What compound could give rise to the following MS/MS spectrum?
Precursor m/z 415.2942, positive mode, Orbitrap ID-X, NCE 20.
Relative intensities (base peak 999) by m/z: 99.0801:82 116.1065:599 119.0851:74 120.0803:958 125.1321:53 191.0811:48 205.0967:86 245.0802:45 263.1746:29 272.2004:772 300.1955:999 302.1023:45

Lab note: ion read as [M+H]+, so M = 415.2942 - 1.0073 = 414.2869 Da.
Against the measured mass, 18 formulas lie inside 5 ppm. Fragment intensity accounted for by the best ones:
C18H35FN8O2 +0.5 ppm, 74%
C20H39ClN6O -1.1 ppm, 77%
C25H38N2O3 -3.2 ppm, 98%
C18H38N8OS -4.8 ppm, 77%
C25H38N2O3 was retained as the molecular formula: -3.2 ppm, RDBE 8, best fragment agreement.
Candidate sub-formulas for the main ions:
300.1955 C19H26NO2+, loss of C6H13NO
272.2004 C18H26NO+, loss of C7H13NO2
205.0967 C11H13N2O2+, loss of C14H26O
120.0803 C8H10N+, loss of C17H29NO3; phenylalanine immonium
116.1065 C6H14NO+, loss of C19H25NO2
Interpreted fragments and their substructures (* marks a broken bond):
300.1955 *C(=O)C(Cc1ccccc1)NC(=O)C1CCC(C(C)C)CC1
272.2004 *C(Cc1ccccc1)NC(=O)C1CCC(C(C)C)CC1
205.0967 *CNC(=O)C(Cc1ccccc1)NC(*)=O
120.0803 *NC(*)Cc1ccccc1
Our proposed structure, C(=O)(NCC1CCOCC1)C(Cc1ccccc1)NC(=O)C1CCC(C(C)C)CC1, matches the formula C25H38N2O3.
Into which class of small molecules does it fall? Organic acids and derivatives > Carboxylic acids and derivatives
